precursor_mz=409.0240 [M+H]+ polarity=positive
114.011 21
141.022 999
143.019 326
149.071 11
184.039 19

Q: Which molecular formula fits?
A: C15H12ClF3N2O4S
Q: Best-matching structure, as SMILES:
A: CC(=O)Nc1ccc(NS(=O)(=O)c2ccc(OC(F)(F)F)cc2)cc1Cl
Q: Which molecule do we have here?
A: N-{2-chloro-4-[4-(trifluoromethoxy)benzenesulfonamido]phenyl}acetamide
Q: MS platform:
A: Bruker timsTOF Pro 2
Q: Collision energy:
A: 40 eV
Q: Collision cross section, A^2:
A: 193.2
